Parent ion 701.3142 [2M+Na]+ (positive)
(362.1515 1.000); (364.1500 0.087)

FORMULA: C16H25N3O3S
INSTRUMENT: Bruker timsTOF Pro 2
COLLISION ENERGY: 20 eV
CCS: 264.4
